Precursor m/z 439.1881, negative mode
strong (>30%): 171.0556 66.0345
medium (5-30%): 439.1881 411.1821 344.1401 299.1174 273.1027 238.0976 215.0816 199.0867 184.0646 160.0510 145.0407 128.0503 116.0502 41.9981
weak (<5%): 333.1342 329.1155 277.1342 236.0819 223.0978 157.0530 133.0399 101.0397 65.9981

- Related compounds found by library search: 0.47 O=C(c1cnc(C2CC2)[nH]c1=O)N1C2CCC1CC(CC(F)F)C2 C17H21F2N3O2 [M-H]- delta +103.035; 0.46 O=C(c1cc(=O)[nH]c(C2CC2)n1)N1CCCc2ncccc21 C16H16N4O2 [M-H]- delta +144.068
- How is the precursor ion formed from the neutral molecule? [M-H]-
- Neutral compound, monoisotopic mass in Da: 440.1961
- Formula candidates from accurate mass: C25H24N6O2 (-1.6 ppm), C19H30Cl2N8 (-3.8 ppm), C19H34FO8P (-4.9 ppm); 87 CHNOPSFCl formulas within 5 ppm
- Formula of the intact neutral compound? C25H24N6O2
- Deduce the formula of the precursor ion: C25H23N6O2-
- Predicted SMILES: COc1ccc2[nH]cc(CCNC(=O)c3nnn(Cc4ccccc4)c3-n3cccc3)c2c1
- Instrument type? Orbitrap ID-X
- Collision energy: NCE 20/30/60 merged
